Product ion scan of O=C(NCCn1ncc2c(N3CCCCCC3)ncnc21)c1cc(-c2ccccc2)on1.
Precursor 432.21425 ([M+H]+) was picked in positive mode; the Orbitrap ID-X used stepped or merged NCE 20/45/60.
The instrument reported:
high (above 30% of base peak): m/z 218.13999 [C11H16N5+], 432.21401 [C23H26N7O2+]
mid (5-30%): m/z 105.03318, 171.05503 [C10H7N2O+], 190.04949, 215.08141 [C12H11N2O2+], 244.15557 [C13H18N5+], 287.16162 [C14H19N6O+]
low (below 5%): m/z 55.05390 [C4H7+], 136.06137, 148.06129 [C6H6N5+], 159.05505 [C9H7N2O+], 219.02177, 230.14030 [C12H16N5+]
